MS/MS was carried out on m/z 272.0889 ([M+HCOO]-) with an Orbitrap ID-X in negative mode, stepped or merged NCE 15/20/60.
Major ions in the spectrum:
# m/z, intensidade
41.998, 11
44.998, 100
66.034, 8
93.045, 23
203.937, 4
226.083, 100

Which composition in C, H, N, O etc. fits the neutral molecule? C9H13N3O4. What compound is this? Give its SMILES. Nc1ccn(C2CC(O)C(CO)O2)c(=O)n1.
